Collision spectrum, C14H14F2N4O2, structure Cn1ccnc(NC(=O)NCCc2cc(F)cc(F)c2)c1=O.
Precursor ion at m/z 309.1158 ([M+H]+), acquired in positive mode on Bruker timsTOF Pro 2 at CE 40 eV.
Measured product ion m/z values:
```
  98.072: 102 [C4H8N3+]
  109.040: 31 [C5H5N2O+]
  126.067: 1000 [C5H8N3O+]
  152.046: 77 [C6H6N3O2+]
```
CCS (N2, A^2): 165.2
